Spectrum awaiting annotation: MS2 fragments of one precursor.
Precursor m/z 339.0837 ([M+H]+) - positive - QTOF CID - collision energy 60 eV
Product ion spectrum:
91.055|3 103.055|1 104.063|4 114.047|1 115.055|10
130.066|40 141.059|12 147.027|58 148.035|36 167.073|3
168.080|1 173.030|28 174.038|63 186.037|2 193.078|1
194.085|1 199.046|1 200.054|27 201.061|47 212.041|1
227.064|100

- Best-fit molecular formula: C15H18N2O3S2
- Structure, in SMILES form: COC(C)c1nc(-c2ccc3c(c2)CCN3S(C)(=O)=O)cs1
